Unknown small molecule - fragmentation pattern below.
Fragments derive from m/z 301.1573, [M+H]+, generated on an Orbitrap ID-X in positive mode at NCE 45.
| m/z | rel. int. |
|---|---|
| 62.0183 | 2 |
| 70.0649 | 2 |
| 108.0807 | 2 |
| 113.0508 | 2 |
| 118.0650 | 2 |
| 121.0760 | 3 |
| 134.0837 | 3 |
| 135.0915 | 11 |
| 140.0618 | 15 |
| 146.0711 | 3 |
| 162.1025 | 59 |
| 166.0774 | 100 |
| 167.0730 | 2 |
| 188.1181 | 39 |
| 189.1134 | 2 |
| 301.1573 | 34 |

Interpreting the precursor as [M+H]+ gives M = 301.1573 - 1.0073, i.e. 300.1500 Da.
Considering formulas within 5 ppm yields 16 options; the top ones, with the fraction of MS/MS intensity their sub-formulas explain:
C15H17FN6 +0.5 ppm, 99%
C8H25N6O2PS +1.0 ppm, 85%
C12H18F2N6O -3.3 ppm, 99%
C22H20O -4.6 ppm, 47%
Fragment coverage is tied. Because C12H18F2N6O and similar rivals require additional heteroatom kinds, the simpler C15H17FN6 is chosen (+0.5 ppm; RDBE 10).
Annotated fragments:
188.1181 C11H14N3+, loss of C4H4FN3
166.0774 C8H9FN3+, loss of C7H9N3
162.1025 C9H12N3+, loss of C6H6FN3
140.0618 C6H7FN3+, loss of C9H11N3
Record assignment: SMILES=Fc1cncnc1N1CCN(c2cc(C3CC3)ncn2)CC1; formula=C15H17FN6
Isomers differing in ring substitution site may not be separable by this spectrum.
